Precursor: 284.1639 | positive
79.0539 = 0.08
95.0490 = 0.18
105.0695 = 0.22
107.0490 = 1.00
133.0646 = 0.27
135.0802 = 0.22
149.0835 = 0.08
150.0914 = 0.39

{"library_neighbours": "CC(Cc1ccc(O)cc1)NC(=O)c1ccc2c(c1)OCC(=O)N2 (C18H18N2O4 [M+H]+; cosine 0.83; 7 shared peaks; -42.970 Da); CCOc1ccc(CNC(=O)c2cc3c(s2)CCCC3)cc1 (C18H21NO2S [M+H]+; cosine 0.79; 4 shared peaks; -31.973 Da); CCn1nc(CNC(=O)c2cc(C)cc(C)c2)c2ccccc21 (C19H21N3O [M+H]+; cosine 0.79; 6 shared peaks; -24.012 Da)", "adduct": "[M+H-H2O]+", "formula": "C18H23NO3", "class": "Benzenoids > Benzene and substituted derivatives > Phenylpropanes", "name": "isoxsuprine", "smiles": "CC(COc1ccccc1)NC(C)C(O)c1ccc(O)cc1", "instrument": "Orbitrap ID-X", "collision_energy": "45% (normalized)"}
